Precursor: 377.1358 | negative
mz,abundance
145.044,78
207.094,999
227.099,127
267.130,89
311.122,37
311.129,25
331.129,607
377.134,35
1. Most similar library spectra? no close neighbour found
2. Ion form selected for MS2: [M+HCOO]-
3. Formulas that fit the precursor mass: C9H22ClFN6O4 (+0.3 ppm), C17H26ClFOS (-0.3 ppm), C15H22F2N2O2S (+1.8 ppm), C15H25O6P (-3.8 ppm), C9H23Cl2FN8 (-9.3 ppm); 62 CHNOPSFCl formulas within 10 ppm
4. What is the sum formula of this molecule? C15H22F2N2O2S
5. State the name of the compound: 1-[1-(2,4-difluorophenyl)-2-methylpropyl]-3-(1-methanesulfinylpropan-2-yl)urea
6. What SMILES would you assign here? CC(CS(C)=O)NC(=O)NC(c1ccc(F)cc1F)C(C)C
7. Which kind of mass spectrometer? Bruker timsTOF Pro 2
8. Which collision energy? 20 eV
9. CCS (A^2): 186.1
